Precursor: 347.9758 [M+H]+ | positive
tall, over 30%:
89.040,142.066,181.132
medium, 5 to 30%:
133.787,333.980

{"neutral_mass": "346.9689", "formula": "C12H10ClNO5S2", "smiles": "c1cscc1S(=O)(=O)Nc1c(OC)ccc(Cl)c1C(=O)O", "name": "6-chloro-3-methoxy-2-(thiophene-3-sulfonamido)benzoic acid", "instrument": "Bruker timsTOF Pro 2", "collision_energy": "40 eV", "ccs": "174.3"}
